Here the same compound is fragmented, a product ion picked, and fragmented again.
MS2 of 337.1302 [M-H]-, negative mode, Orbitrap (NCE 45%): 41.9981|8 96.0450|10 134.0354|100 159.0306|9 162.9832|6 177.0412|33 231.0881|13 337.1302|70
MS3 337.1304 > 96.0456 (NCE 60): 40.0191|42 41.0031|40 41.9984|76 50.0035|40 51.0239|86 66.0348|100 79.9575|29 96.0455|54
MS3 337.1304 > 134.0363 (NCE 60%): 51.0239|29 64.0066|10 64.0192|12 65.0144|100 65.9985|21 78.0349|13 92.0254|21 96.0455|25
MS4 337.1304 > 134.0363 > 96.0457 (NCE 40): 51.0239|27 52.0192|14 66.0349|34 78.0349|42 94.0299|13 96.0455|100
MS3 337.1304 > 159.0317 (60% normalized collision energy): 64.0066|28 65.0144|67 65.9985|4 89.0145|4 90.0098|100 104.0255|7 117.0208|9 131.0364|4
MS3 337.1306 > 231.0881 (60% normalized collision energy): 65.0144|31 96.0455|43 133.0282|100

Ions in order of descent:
C18H17N4O3- -(C13H11N3O2)-> C5H6NO-
C18H17N4O3- -(C12H13NO2)-> C6H4N3O-
C18H17N4O3- -(C11H14O2)-> C7H3N4O-
C18H17N4O3- -(C7H6O)-> C11H11N4O2-
Molecular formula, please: C18H18N4O3
Identity: N-({1-[hydroxy(phenyl)methyl]cyclopropyl}methyl)-7-oxo-4H,7H-pyrazolo[1,5-a]pyrimidine-3-carboxamide
Canonical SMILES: O=C(NCC1(C(O)c2ccccc2)CC1)c1c[nH]n2c(=O)ccnc12
